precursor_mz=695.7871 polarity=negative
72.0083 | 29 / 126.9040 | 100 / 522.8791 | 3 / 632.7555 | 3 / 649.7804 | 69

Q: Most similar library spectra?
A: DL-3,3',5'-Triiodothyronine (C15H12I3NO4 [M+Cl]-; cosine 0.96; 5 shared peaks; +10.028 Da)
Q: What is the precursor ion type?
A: [M+HCOO]-
Q: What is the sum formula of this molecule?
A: C15H12I3NO4
Q: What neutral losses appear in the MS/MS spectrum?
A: CH2O2 (formic acid from the adduct) to 649.7804
Q: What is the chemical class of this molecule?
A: Carboxylic acids and derivatives / Amino acids, peptides, and analogues
Q: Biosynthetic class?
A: Amino acids and Peptides / Small peptides
Q: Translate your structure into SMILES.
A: NC(Cc1cc(I)c(Oc2ccc(O)c(I)c2)c(I)c1)C(=O)O
Q: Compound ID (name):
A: liothyronine
Q: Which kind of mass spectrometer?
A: Orbitrap ID-X
Q: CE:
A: NCE 15
